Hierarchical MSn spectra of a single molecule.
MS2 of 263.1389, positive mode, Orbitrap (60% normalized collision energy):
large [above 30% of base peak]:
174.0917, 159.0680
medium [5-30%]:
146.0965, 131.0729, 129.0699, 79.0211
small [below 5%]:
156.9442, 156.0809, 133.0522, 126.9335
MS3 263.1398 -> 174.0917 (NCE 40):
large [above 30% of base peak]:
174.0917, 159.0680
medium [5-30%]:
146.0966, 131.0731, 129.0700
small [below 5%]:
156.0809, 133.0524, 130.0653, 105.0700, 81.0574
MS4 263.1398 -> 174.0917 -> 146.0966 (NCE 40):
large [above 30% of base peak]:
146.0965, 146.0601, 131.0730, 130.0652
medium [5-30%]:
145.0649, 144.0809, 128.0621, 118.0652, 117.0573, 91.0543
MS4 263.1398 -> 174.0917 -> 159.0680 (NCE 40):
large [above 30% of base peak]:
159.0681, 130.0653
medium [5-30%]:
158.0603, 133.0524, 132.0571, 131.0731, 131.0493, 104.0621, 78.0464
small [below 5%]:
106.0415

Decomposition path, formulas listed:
C14H19N2O3+ -(C3H7NO2)-> C11H12NO+ -(CO)-> C10H12N+
C14H19N2O3+ -(C3H7NO2)-> C11H12NO+ -(CH3)-> C10H9NO+
ADDUCT: [M+H]+
FORMULA: C14H18N2O3
SMILES: C(CNC(=O)COC)c1c(C)[nH]c2ccc(O)cc12
NAME: SPR inhibitor 3
